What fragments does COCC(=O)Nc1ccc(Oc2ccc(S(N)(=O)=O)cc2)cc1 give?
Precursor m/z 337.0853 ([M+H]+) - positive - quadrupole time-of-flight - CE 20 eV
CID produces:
strong (>30%): 256.098 [C15H14NO3+]
medium (5-30%): 133.053 [C8H7NO+] 184.077 [C12H10NO+] 277.064 [C13H13N2O3S+] 279.080 [C13H15N2O3S+] 280.064 [C13H14NO4S+] 320.060 [C15H14NO5S+] 337.086 [C15H17N2O5S+]
CCS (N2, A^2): 190.0
